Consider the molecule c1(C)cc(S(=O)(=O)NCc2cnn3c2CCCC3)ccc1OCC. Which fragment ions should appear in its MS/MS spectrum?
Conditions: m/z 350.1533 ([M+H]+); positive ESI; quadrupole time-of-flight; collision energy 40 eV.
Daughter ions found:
<peaks>
79.055,2
81.045,6
91.055,4
107.061,10
123.045,3
123.092,47
135.092,100
150.103,4
151.076,5
151.110,2
163.087,4
199.043,12
</peaks>
